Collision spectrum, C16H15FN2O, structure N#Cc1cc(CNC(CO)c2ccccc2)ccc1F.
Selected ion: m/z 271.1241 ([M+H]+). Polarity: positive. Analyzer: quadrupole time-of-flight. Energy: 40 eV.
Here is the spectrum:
productMz = [77.0391, 79.0547, 91.0547, 103.0548, 114.0343, 121.0652, 134.0405, 151.0671]
RelativeIntensity = [16, 7, 6, 100, 9, 14, 23, 24]
annotation = ["C6H5+", "C6H7+", "C7H7+", "C8H7+", "C8H4N+", "C8H9O+", "C8H5FN+", "C8H8FN2+"]
Ion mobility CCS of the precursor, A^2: 166.6
